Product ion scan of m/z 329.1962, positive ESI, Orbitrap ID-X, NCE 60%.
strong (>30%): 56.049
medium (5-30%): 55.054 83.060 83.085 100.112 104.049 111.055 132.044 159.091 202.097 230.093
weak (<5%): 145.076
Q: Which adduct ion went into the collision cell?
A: [M+H]+
Q: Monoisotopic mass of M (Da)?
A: 328.1899
Q: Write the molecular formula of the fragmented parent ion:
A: C18H25N4O2+
Q: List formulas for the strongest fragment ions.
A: 230.093 C12H12N3O2+, 100.112 C6H14N+, 83.060 C4H7N2+, 56.049 C3H6N+, 55.054 C4H7+
Q: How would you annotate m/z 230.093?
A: C12H12N3O2+
Q: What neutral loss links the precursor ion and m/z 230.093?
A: C6H13N
Q: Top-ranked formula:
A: C18H24N4O2
Q: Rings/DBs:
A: 9
Q: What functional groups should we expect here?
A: urea, benzene ring, piperidine, pyrazole
Q: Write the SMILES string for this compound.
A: Cc1c(NC(=O)N2CCC(C)CC2)c(=O)n(-c2ccccc2)n1C
